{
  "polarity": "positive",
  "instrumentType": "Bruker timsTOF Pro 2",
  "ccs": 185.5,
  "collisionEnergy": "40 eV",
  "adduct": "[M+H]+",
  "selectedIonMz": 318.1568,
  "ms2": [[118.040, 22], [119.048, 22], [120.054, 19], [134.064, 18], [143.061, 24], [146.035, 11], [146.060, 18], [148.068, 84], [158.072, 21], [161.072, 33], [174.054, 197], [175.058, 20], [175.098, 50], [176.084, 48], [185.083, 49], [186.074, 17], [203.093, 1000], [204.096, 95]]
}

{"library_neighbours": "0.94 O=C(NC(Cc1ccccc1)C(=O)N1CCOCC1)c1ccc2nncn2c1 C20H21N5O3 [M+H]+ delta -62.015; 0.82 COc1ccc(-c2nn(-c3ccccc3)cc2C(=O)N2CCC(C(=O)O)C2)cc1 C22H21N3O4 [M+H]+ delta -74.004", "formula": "C15H19N5O3", "fragments": "203.093 C10H11N4O+; 185.083 C10H9N4+; 175.098 C9H11N4+", "smiles": "CCC(NC(=O)c1ccc2nncn2c1)C(=O)N1CCOCC1", "name": "N-[1-(morpholin-4-yl)-1-oxobutan-2-yl]-[1,2,4]triazolo[4,3-a]pyridine-6-carboxamide"}
